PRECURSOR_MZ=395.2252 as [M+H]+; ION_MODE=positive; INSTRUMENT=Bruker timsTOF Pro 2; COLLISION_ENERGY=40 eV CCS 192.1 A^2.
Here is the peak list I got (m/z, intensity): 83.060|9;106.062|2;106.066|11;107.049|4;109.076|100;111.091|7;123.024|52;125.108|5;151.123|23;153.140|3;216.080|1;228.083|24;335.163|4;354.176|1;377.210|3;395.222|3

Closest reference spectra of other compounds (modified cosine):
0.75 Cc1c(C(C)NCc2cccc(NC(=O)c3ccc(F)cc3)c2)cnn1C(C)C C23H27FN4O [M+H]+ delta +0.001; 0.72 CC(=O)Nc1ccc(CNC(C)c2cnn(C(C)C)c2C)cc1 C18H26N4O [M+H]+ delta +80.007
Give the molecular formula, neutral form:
C23H27FN4O
Molecular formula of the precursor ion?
C23H28FN4O+
What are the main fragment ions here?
228.083 C14H11FNO+; 123.024 C7H4FO+; 109.076 C6H9N2+
What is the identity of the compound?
4-fluoro-N-{4-[({1-[5-methyl-1-(propan-2-yl)-1H-pyrazol-4-yl]ethyl}amino)methyl]phenyl}benzamide
Suggested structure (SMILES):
Cc1c(C(C)NCc2ccc(NC(=O)c3ccc(F)cc3)cc2)cnn1C(C)C
